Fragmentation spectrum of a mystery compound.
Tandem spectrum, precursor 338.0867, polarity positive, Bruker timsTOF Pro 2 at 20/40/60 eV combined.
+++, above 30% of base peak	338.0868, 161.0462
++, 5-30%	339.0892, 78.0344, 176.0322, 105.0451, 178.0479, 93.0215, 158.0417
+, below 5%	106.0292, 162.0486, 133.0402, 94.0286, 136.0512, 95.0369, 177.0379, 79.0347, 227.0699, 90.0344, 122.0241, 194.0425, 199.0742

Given [M+H]+, one obtains M = 338.0867 - 1.0073 = 337.0794 Da.
Mass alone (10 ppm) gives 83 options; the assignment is C14H10F3N5O2, error +2.3 ppm, RDBE 11.
Fragments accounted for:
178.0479 C7H7F3NO+, loss of C7H4N4O
176.0322 C7H5F3NO+, loss of C7H6N4O
161.0462 C7H5N4O+, loss of C7H6F3NO
158.0417 C7H6F2NO+, loss of C7H5FN4O
106.0292 C6H4NO+, loss of C8H7F3N4O
105.0451 C6H5N2+, loss of C8H6F3N3O2
78.0344 C5H4N+, loss of C9H7F3N4O2
Correct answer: O=C(Nc1ccc2[nH]nnc2c1)c1cccc(OCC(F)(F)F)n1 with formula C14H10F3N5O2
